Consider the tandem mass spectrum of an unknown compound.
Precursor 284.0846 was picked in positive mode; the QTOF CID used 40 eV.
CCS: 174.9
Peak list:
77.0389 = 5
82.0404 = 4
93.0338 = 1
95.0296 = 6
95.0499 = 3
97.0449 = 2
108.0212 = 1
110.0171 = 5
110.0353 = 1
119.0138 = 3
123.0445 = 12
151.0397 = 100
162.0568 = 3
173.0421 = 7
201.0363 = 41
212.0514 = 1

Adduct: [M+H]+
Neutral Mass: 283.0768
Fragments: 201.0363 C9H7F2O3+, 173.0421 C8H7F2O2+, 151.0397 C8H7O3+, 123.0445 C7H7O2+, 77.0389 C6H5+
Formula: C12H11F2N3O3
Rdbe: 8
Groups: amide, methoxy, benzene ring, pyrazole
Smiles: COc1cc(C(=O)Nc2cn[nH]c2)ccc1OC(F)F
